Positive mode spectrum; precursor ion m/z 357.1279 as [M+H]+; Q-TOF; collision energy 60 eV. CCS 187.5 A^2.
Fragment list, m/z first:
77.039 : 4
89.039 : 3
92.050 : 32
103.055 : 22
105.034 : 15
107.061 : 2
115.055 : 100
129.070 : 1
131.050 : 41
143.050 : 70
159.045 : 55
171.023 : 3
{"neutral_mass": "356.1195", "precursor_ion": "C19H21N2O3S+", "fragments": "143.050 C10H7O+; 115.055 C9H7+; 92.050 C6H6N+; 77.039 C6H5+", "diagnostic_ions": "77.039 = phenyl", "formula": "C19H20N2O3S", "rdbe": "11", "groups": "sulfonamide; benzene ring; pyridine", "smiles": "CCCOc1ccc(S(=O)(=O)NCc2ccccn2)c2ccccc12"}
